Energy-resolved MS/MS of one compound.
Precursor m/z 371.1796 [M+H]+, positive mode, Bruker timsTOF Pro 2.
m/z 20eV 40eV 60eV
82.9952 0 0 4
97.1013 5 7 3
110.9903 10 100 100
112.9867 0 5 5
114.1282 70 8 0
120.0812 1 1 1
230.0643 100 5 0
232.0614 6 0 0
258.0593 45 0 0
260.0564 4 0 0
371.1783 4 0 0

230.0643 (C13H12NOS+) rules the low-energy spectrum, and 110.9903 (C5H3OS+) rules the high-energy one.
Based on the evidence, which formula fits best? C21H26N2O2S
Exam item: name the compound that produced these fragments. (2S)-N-(cyclohexylmethyl)-3-phenyl-2-[(thiophen-2-yl)formamido]propanamide
Give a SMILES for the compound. O=C(NC(Cc1ccccc1)C(=O)NCC1CCCCC1)c1cccs1
